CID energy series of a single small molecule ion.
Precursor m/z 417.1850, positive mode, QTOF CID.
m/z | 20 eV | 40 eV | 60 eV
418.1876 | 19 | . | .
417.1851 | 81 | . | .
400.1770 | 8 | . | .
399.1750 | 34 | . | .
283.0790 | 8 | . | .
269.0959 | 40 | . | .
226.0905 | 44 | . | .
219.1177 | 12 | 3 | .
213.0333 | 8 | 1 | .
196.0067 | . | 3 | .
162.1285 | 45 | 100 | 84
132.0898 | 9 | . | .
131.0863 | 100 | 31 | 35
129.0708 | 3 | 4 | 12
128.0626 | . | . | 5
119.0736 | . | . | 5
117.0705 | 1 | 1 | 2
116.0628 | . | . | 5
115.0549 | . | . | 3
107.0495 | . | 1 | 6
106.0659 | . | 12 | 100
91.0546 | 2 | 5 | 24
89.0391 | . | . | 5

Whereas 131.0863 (C10H11+) is the most intense fragment under gentle conditions, 106.0659 (C7H8N+) prevails under harsh ones.
Q: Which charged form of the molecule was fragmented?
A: [M+H]+
Q: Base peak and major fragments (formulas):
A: 399.1750 C22H27N2O3S+, 226.0905 C11H16NO2S+, 162.1285 C11H16N+, 131.0863 C10H11+, 129.0708 C10H9+, 106.0659 C7H8N+, 91.0546 C7H7+
Q: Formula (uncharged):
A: C22H28N2O4S
Q: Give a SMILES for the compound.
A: CC(C)CNS(=O)(=O)c1ccc(CNC(=O)C2(O)CCc3ccccc3C2)cc1
